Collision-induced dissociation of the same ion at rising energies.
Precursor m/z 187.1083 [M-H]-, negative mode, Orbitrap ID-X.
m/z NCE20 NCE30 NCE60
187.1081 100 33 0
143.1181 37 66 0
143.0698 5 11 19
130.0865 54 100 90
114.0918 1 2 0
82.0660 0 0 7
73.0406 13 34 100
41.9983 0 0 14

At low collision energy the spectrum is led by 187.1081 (C8H15N2O3-); at high energy, 73.0406 (C2H5N2O-) takes over.
So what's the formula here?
C8H16N2O3
To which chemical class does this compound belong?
Organic acids and derivatives > Carboxylic acids and derivatives
Structure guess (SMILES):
C(=O)(CN)NC(CC(C)C)C(=O)O
Name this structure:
Glycyl-L-leucine
